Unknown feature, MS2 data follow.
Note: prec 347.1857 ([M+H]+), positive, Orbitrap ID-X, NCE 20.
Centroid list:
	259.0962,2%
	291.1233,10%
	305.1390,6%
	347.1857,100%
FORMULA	C20H26O5
SMILES	C=CC(C)(C)c1cc2cc(CC(O)C(C)(C)O)c(OC)cc2oc1=O
NAME	Swietenocoumarin I
